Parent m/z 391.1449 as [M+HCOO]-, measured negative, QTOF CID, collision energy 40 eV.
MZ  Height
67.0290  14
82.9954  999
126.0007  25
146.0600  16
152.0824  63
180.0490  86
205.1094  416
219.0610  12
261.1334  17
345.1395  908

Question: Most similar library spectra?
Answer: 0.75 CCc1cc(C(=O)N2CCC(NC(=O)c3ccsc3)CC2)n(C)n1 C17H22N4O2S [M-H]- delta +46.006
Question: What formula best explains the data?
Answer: C17H22N4O2S
Question: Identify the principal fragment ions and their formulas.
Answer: 345.1395 C17H21N4O2S-; 205.1094 C10H13N4O-; 180.0490 C9H10NOS-; 152.0824 C7H10N3O-; 82.9954 C4H3S-
Question: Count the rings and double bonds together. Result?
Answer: 9
Question: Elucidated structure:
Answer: c1cnn(C(C)C)c1C(=O)N1CCC(NC(=O)c2ccsc2)CC1
Question: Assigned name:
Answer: N-{1-[1-(propan-2-yl)-1H-pyrazole-5-carbonyl]piperidin-4-yl}thiophene-3-carboxamide
